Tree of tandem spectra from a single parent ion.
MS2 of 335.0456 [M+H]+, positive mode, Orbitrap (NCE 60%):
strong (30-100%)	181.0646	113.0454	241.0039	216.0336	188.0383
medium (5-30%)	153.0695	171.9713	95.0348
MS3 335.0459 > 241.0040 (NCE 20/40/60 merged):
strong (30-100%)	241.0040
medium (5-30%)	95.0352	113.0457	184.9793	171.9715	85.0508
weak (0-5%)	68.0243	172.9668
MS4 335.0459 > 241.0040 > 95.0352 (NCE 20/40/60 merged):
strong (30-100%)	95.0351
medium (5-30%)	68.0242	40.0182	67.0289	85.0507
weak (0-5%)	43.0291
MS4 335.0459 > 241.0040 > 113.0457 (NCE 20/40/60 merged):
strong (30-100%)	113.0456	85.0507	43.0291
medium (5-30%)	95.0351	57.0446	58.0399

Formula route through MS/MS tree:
C15H13Cl2N4O+ -(C6H6O)-> C9H7Cl2N4+ -(C6H4Cl2)-> C3H3N4+
Formula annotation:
C15H12Cl2N4O
SMILES:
Clc1ccc(C2CC(c3ccco3)n3ncnc3N2)cc1Cl
